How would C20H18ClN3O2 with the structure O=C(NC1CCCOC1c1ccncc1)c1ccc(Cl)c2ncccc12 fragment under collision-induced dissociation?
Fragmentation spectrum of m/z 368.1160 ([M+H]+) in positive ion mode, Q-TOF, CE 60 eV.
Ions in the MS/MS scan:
106.0658 14 C7H8N+
134.0605 100 C8H8NO+
162.0117 2 C9H5ClN+
162.0922 13 C10H12NO+
